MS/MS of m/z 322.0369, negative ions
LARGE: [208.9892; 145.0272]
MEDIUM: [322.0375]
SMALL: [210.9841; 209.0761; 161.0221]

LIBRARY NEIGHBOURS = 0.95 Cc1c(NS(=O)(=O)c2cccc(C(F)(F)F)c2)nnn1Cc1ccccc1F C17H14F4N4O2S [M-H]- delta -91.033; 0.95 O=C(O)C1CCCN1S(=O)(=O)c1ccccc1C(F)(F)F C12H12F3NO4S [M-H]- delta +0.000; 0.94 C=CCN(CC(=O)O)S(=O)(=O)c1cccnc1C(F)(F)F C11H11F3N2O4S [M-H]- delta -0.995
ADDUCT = [M-H]-
FORMULA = C12H12F3NO4S
FRAGMENTS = 208.9892 C7H4F3O2S-; 145.0272 C7H4F3-
SMILES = O=C(O)C1CCCN1S(=O)(=O)c1cccc(C(F)(F)F)c1
INSTRUMENT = Bruker timsTOF Pro 2
COLLISION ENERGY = 20/40/60 eV combined
CCS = 164.7
